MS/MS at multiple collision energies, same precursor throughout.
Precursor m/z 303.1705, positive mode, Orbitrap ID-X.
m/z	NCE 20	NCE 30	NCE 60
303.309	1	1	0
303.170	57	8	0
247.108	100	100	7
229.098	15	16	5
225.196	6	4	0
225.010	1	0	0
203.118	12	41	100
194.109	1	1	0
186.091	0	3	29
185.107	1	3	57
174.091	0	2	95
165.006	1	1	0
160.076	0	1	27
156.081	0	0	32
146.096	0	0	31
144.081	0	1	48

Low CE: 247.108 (C13H15N2O3+) most intense. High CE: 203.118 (C12H15N2O+) most intense.
Adduct	[M+H]+
Fragments	247.108 C13H15N2O3+, 229.098 C13H13N2O2+, 203.118 C12H15N2O+, 186.091 C12H12NO+, 185.107 C12H13N2+, 174.091 C11H12NO+, 160.076 C10H10NO+, 156.081 C11H10N+
Formula	C17H22N2O3
Smiles	CC(C)(C)OC(=O)N1CCC2(CC1)Cc1ncccc1C2=O
